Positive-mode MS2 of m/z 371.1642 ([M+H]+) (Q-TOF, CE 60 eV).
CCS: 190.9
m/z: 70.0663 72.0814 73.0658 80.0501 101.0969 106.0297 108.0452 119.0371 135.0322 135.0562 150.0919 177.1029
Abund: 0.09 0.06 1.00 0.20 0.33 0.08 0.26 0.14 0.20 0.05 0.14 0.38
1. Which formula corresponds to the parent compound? C17H26N2O5S
2. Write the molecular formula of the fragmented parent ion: C17H27N2O5S+
3. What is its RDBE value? 6
4. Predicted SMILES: CCOC(C(=O)Nc1cc(S(=O)(=O)N2CCCC2)ccc1O)C(C)C
5. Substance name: 2-ethoxy-N-[2-hydroxy-5-(pyrrolidine-1-sulfonyl)phenyl]-3-methylbutanamide
